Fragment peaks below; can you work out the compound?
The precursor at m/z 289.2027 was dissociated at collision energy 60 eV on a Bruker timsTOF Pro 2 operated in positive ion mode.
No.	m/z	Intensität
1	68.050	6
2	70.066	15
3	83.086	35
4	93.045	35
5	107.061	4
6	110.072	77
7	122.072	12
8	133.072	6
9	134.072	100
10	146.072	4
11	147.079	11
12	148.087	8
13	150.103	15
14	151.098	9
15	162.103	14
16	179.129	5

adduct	[M+H]+
formula	C16H24N4O
smiles	Cc1ccnc(NC2CCN(C(=O)C3CCCCC3)C2)n1
